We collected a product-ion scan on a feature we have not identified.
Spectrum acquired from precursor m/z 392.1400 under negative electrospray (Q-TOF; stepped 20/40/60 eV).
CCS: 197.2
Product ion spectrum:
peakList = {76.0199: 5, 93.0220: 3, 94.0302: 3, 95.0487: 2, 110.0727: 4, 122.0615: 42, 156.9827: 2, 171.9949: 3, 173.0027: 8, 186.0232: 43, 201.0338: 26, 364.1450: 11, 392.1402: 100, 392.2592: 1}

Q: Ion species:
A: [M-H]-
Q: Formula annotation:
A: C17H23N5O4S
Q: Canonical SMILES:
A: CCOc1ccc(S(=O)(=O)NC2CCCN(c3cc(C)nn3C)C2=O)cn1
